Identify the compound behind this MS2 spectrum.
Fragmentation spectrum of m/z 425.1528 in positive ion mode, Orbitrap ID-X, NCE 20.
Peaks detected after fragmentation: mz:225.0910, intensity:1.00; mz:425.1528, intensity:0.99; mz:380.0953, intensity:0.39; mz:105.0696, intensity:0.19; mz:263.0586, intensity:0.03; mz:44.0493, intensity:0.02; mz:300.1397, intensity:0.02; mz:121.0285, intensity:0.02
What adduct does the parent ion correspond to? [M+H]+
Anyone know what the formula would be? C23H24N2O4S
What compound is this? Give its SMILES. CN(C)S(=O)(=O)c1ccc(NC(=O)c2ccc(OCCc3ccccc3)cc2)cc1
Library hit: N-{4-[(dimethylamino)sulfonyl]phenyl}-4-(2-phenylethoxy)benzamide
